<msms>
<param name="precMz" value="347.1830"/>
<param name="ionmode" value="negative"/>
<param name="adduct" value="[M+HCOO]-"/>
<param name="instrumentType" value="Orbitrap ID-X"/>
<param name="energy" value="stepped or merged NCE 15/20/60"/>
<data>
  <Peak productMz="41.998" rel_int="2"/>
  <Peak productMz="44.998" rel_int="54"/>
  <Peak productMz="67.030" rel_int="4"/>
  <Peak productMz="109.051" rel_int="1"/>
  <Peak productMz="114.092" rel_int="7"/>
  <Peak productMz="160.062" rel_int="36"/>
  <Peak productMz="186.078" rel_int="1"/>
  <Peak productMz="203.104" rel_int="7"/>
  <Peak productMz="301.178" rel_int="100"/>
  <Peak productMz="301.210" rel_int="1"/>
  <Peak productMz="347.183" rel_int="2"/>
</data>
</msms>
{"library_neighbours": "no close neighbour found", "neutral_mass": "302.1855", "formula": "C15H22N6O", "fragments": "301.178 C15H21N6O-; 203.104 C9H11N6-; 114.092 C6H12NO-; 67.030 C3H3N2-", "smiles": "CCC(CC)C(=O)NCCNc1ccc(-n2cccn2)nn1"}
